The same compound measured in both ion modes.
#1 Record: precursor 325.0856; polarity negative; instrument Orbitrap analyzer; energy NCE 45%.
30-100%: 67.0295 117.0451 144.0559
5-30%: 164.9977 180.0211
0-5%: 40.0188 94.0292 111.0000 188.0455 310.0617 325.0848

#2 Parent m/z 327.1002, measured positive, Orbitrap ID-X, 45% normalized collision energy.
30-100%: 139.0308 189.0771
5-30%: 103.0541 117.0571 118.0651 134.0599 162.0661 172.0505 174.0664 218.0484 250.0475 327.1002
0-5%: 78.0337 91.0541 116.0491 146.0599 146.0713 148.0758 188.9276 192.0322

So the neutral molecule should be 326.0929 from 325.0856 as [M-H]-; 326.0929 from 327.1002 as [M+H]+.
FORMULA	C17H15ClN4O
FRAGMENTS	from the [M-H]- precursor, 144.0559 C8H6N3-; 117.0451 C7H5N2-; 111.0000 C6H4Cl-; 67.0295 C3H3N2-
SMILES	CC(NC(=O)c1ccc(-n2cccn2)nc1)c1ccc(Cl)cc1
